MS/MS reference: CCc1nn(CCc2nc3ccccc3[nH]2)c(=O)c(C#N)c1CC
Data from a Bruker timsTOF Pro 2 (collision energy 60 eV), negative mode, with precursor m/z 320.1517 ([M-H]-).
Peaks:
131.061 1.00 <C8H7N2->
147.056 0.73 <C8H7N2O->
145.040 0.46 <C8H5N2O->
149.072 0.40 <C8H9N2O->
176.084 0.38 <C9H10N3O->
130.053 0.22 <C8H6N2->
119.025 0.21
78.034 0.19
133.041 0.18 <C7H5N2O->
156.057 0.16 <C9H6N3->
132.033 0.13
118.030 0.12
65.998 0.12
143.061 0.10 <C9H7N2->
160.064 0.08
132.046 0.07 <C8H6NO->
